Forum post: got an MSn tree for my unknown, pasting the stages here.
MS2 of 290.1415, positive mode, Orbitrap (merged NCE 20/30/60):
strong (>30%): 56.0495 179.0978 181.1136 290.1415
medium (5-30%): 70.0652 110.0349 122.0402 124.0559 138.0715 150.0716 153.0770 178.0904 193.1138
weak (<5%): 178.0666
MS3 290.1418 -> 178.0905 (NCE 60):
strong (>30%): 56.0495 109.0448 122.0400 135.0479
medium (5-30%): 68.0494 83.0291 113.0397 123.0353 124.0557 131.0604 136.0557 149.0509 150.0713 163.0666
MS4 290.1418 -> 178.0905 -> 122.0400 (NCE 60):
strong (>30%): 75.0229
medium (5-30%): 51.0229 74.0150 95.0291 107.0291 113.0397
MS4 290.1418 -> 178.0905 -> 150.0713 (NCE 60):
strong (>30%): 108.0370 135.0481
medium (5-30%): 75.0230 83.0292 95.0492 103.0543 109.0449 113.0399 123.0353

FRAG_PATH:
C14H17FN5O+ -(C4H6N3O)-> C10H11FN2+ -(C3H6N)-> C7H5FN+
C14H17FN5O+ -(C4H6N3O)-> C10H11FN2+ -(CH2N)-> C9H9FN+
Which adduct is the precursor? [M+H]+
Top-ranked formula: C14H16FN5O
Give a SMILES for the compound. O=C(Cn1cncn1)N1CCN(c2ccccc2F)CC1
